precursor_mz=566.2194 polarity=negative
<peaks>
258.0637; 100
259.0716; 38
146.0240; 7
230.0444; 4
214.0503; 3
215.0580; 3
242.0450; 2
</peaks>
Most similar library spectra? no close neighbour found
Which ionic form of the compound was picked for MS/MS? [M-H]-
Candidate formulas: C21H39Cl2N9O3S (-1.2 ppm), C28H35ClN7O2P (-2.0 ppm), C32H30FN5O4 (-2.7 ppm); 212 CHNOPSFCl formulas within 5 ppm
Formula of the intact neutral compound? C32H30FN5O4
Fragment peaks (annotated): 259.0716 C13H11N2O4-, 214.0503 C12H8NO3-, 146.0240 C8H4NO2-
Identify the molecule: Mezigdomide
Annotation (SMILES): N#Cc1ccc(N2CCN(Cc3ccc(COc4cccc5c4CN(C4CCC(=O)NC4=O)C5=O)cc3)CC2)c(F)c1
Instrument: Orbitrap ID-X
Energy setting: 30% (normalized)
